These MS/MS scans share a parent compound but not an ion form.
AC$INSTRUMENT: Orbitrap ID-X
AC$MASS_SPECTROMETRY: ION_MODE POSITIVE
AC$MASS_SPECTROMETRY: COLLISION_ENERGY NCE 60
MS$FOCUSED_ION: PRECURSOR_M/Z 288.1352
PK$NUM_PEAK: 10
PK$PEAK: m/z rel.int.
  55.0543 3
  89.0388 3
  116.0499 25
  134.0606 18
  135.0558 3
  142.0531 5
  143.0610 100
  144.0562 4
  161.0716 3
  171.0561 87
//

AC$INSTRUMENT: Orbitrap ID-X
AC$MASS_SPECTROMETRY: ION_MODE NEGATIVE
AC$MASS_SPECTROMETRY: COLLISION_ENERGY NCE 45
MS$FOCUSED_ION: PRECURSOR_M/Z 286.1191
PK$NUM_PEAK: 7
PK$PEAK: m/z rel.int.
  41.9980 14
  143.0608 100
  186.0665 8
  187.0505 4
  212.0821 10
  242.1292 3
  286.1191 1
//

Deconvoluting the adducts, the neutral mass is 287.1279 from 288.1352 as [M+H]+; 287.1264 from 286.1191 as [M-H]-.
Which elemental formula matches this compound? C15H17N3O3. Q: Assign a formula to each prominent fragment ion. from the [M+H]+ precursor, 171.0561 C10H7N2O+; 143.0610 C9H7N2+; 142.0531 C9H6N2+; 134.0606 C8H8NO+; 116.0499 C8H6N+. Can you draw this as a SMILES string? c1cc(C(=O)NCCCCC(=O)O)ccc1-c1ccn[nH]1.
